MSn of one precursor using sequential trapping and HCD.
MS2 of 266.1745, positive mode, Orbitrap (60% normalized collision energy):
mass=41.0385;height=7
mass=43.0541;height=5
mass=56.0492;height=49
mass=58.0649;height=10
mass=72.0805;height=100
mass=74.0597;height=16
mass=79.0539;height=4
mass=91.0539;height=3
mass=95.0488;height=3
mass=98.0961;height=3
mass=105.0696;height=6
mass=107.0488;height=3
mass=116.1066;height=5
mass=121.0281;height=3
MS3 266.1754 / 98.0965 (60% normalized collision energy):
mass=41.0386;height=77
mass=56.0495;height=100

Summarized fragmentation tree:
C15H24NO3+, minus C9H12O3 gives C6H12N+
{"adduct": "[M+H]+", "formula": "C15H23NO3", "class": "Phenol ethers", "smiles": "C=CCOc1ccccc1OCC(O)CNC(C)C", "name": "oxprenolol"}
